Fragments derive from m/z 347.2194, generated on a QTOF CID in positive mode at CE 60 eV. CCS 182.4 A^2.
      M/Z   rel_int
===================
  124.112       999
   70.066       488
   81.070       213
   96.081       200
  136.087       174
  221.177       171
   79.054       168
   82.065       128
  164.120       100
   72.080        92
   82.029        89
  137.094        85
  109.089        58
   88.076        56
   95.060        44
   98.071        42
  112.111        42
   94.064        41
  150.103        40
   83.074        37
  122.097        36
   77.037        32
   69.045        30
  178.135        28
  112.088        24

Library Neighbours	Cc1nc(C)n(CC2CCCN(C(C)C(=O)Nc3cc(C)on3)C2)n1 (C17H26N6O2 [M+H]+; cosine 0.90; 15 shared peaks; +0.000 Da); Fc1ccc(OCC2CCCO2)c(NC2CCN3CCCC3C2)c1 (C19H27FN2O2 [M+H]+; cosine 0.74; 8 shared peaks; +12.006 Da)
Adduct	[M+H]+
Formula	C17H26N6O2
Precursor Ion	C17H27N6O2+
Fragments	136.087 C7H10N3+, 124.112 C8H14N+, 96.081 C6H10N+, 81.070 C6H9+, 70.066 C4H8N+
Smiles	Cc1cc(NC(=O)C(C)N2CCCC(Cn3nc(C)nc3C)C2)on1
